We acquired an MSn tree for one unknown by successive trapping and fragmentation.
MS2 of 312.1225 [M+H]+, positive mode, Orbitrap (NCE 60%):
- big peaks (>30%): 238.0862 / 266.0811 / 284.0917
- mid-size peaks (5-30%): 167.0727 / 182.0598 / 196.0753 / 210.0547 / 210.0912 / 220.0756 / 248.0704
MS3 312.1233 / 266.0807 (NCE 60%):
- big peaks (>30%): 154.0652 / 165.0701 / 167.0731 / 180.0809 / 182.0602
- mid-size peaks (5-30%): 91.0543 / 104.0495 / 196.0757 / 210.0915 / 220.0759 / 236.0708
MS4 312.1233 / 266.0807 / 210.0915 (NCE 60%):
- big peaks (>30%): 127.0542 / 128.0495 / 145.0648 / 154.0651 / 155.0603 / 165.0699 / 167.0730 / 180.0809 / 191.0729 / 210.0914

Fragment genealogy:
C18H18NO4+, minus C2H6O gives C16H12NO3+, minus C2O2 gives C14H12NO+
FORMULA: C18H17NO4
SMILES: CCOC(=O)c1cc2c(n(-c3ccccc3)c1=O)CCCC2=O
